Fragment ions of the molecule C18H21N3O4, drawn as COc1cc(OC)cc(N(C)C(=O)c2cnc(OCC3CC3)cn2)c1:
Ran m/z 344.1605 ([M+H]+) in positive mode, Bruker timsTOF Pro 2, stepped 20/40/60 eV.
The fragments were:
above 30% of base peak: 290.114	177.066	168.102	123.019	95.024
5-30%: 344.161	195.077	153.079
below 5%: 136.051	125.083	124.076	68.014
Collision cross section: 185.3
